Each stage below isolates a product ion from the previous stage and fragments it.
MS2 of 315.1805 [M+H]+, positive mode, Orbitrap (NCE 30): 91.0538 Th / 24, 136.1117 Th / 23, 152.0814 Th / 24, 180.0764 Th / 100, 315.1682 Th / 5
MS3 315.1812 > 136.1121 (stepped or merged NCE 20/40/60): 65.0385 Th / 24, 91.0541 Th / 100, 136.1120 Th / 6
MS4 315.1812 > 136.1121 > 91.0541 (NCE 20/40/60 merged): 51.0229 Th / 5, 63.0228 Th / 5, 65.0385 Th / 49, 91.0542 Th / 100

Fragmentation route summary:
C17H23N4O2+ -(C8H9N3O2)-> C9H14N+ -(C2H7N)-> C7H7+
formula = C17H22N4O2
smiles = CCc1cc(=O)n(CC(=O)N(CC)Cc2ccccc2)c(N)n1
